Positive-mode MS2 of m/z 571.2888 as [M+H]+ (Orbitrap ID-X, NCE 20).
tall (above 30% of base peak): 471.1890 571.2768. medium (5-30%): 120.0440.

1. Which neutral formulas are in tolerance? C29H34N10O3 (0.0 ppm), C23H47ClF3N2O6P (+0.5 ppm), C24H43ClN10S2 (+2.3 ppm), C17H44ClFN10O6S (-4.1 ppm), C18H44FN6O11P (+4.5 ppm); 195 CHNOPSFCl formulas within 5 ppm
2. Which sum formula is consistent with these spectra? C29H34N10O3
3. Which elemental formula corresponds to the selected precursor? C29H35N10O3+
4. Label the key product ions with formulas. 471.1890 C24H23N8O3+; 120.0440 C7H6NO+
5. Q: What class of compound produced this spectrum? Benzenoids > Benzene and substituted derivatives > N-phenylureas
6. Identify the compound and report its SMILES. CCn1nnc2c(N3CCOCC3)nc(-c3ccc(NC(=O)Nc4ccc(C(=O)N5CCN(C)CC5)cc4)cc3)nc21
